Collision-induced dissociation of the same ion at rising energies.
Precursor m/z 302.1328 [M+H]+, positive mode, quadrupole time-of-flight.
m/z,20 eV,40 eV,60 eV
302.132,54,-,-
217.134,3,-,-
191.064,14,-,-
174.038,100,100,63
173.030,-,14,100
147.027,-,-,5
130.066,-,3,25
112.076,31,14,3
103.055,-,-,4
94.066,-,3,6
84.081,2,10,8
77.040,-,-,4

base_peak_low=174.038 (C10H8NS+); base_peak_high=173.030 (C10H7NS+)
Question: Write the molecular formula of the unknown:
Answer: C16H19N3OS
Question: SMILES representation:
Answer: O=C(NC(c1ccccc1)c1nccs1)C1CCNCC1
Question: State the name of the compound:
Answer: N-[phenyl(1,3-thiazol-2-yl)methyl]piperidine-4-carboxamide
